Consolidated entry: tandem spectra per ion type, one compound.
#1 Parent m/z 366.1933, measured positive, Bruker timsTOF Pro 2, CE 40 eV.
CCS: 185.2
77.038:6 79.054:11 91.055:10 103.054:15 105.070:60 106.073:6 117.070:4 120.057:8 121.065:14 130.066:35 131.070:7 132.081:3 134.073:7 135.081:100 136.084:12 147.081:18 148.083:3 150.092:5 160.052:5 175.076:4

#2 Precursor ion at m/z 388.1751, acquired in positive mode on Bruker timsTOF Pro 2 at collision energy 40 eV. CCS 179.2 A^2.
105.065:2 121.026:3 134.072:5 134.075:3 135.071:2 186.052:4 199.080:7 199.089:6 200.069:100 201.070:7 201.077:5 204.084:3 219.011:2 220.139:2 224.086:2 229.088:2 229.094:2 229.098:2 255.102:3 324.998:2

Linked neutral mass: 365.1860 from 366.1933 as [M+H]+, 365.1859 from 388.1751 as [M+Na]+
FORMULA: C20H23N5O2
FRAGMENTS: from the [M+Na]+ precursor, 201.077 C10H9N4O+; 200.069 C10H11NNaO2+; 186.052 C9H9NNaO2+
SMILES: n1nn(CC(=O)NCCc2ccc(OC)cc2)nc1Cc1ccc(C)cc1
NAME: N-[2-(4-methoxyphenyl)ethyl]-2-{5-[(4-methylphenyl)methyl]-2H-1,2,3,4-tetrazol-2-yl}acetamide
